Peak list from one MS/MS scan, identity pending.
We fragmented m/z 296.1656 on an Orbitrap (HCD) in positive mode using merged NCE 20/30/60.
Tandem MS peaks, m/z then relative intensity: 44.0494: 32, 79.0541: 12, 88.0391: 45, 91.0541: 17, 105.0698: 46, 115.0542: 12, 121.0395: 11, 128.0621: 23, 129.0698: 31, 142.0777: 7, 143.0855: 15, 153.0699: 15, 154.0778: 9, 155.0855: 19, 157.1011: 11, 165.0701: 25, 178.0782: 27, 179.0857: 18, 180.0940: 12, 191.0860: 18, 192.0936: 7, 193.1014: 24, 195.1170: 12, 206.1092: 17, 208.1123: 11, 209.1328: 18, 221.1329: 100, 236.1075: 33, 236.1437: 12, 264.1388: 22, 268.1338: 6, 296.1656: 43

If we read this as [M+H-H2O]+, the neutral should be 296.1656 + 17.0033 = 313.1689 Da.
Searched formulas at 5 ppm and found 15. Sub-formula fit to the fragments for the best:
C16H24FNO4 -0.2 ppm, 57%
C12H23N7OS +1.3 ppm, 36%
C10H25FN5O3P +3.1 ppm, 74%
C19H23NO3 +3.5 ppm, 98%
C9H21F2N7O3 +4.8 ppm, 82%
Highest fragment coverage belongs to C19H23NO3, which deviates by +3.5 ppm and has RDBE 9.
Key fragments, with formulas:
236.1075 C16H14NO+, loss of C3H8O
221.1329 C17H17+, loss of C2H5NO2
193.1014 C15H13+, loss of C4H9NO2
178.0782 C14H10+, loss of C5H12NO2
165.0701 C13H9+, loss of C6H13NO2
129.0698 C10H9+, loss of C9H13NO2
105.0698 C8H9+, loss of C11H13NO2
88.0391 C3H6NO2+, loss of C16H16
44.0494 C2H6N+, loss of C17H16O2
Pieces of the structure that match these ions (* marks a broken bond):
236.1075 *c1cccc(C#CC2(O)CCCC3C2CCN3*)c1
88.0391 *CN(*)C(=O)OC
What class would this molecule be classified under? Organoheterocyclic compounds / Indoles and derivatives
Structure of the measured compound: Mavoglurant, C19H23NO3, COC(=O)N1CCC2C1CCCC2(O)C#Cc1cccc(C)c1.
